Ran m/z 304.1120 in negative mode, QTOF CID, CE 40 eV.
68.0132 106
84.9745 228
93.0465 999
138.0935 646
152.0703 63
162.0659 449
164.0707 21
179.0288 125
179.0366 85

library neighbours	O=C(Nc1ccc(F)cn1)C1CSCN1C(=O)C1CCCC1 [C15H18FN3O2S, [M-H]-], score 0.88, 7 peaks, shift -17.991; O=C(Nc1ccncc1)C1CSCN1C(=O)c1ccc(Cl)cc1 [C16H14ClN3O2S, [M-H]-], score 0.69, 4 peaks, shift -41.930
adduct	[M-H]-
candidate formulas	C15H19N3O2S (-1.7 ppm), C15H16F5N (-3.3 ppm), C9H17FN7O2P (+9.0 ppm); 41 CHNOPSFCl formulas within 10 ppm
formula	C15H19N3O2S
groups	amide, thioether, pyridine
smiles	O=C(Nc1ccccn1)C1CSCN1C(=O)C1CCCC1
name	3-cyclopentanecarbonyl-N-(pyridin-2-yl)-1,3-thiazolidine-4-carboxamide
